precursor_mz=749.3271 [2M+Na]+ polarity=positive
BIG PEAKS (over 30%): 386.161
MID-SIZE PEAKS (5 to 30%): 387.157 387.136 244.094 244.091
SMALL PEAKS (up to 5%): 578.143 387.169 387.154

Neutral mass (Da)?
363.1682
Top-ranked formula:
C19H25NO6
MS2 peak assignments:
244.094 C12H15NNaO3+
Give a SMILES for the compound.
O=C(O)CC1(NC(=O)c2ccc(OCC3CCCO3)cc2)CCOCC1
MS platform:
Bruker timsTOF Pro 2
Which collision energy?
40 eV
